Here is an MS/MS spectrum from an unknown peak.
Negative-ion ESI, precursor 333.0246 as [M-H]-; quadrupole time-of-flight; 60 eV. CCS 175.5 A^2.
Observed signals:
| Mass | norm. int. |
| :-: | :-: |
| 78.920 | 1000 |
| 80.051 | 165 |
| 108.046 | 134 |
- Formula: C15H15BrN2O2
- SMILES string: c1(Br)ccc(C)c(CNC(=O)c2ccn(C)c(=O)c2)c1
